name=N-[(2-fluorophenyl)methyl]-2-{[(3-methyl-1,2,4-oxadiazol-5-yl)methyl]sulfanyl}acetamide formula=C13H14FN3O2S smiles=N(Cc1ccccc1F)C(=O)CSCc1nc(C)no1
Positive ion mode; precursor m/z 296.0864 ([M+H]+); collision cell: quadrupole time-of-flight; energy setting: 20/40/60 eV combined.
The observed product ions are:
-----
191.001/7%
125.035/7%
119.085/6%
109.045/100%
83.028/9%
77.041/11%
-----
